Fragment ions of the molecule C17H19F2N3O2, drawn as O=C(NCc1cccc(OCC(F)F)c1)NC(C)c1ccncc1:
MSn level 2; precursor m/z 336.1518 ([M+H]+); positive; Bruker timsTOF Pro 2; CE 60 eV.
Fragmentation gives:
79.042|100%
80.050|81%
106.053|65%
106.065|49%
107.068|59%
121.076|53%
134.048|83%
149.072|67%
